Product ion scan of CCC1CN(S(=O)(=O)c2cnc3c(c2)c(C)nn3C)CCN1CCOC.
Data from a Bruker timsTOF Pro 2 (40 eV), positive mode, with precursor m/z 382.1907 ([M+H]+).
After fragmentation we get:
'84.068' '4' "C4H8N2+"
'84.081' '5' "C5H10N+"
'98.084' '8' "C5H10N2+"
'98.097' '5' "C6H12N+"
'99.093' '3' "C5H11N2+"
'111.092' '7' "C6H11N2+"
'116.107' '4' "C6H14NO+"
'125.108' '3' "C7H13N2+"
'127.123' '100' "C7H15N2+"
'128.107' '5' "C7H14NO+"
'130.123' '5' "C7H16NO+"
'139.124' '3' "C8H15N2+"
'140.131' '4' "C8H16N2+"
'143.118' '32' "C7H15N2O+"
'146.072' '5' "C8H8N3+"
'171.150' '5' "C9H19N2O+"
'210.034' '7'
'253.076' '3' "C10H13N4O2S+"
'350.166' '3' "C16H24N5O2S+"
'382.192' '6' "C17H28N5O3S+"
